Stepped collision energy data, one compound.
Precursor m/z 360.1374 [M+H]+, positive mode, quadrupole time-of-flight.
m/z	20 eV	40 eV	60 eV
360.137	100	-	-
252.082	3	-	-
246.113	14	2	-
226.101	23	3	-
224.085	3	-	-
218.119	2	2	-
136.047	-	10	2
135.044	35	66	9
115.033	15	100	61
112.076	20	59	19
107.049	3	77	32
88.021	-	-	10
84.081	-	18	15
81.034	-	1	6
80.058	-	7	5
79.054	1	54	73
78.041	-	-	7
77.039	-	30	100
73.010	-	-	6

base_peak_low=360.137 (C18H22N3O3S+); base_peak_high=77.039 (C6H5+)
Q: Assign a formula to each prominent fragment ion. 246.113 C14H16NO3+, 226.101 C10H16N3OS+, 135.044 C8H7O2+, 115.033 C4H7N2S+, 112.076 C6H10NO+, 107.049 C7H7O+, 84.081 C5H10N+, 79.054 C6H7+
Formula: C18H21N3O3S
Putative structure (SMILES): Cc1csc(NC(=O)C2CCN(C(=O)C3CC3c3ccco3)CC2)n1
